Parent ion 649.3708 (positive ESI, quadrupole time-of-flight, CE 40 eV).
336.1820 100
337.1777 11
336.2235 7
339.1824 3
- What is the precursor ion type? [2M+Na]+
- neutral_monoisotopic_mass: 313.1903
- Determine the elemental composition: C17H23N5O
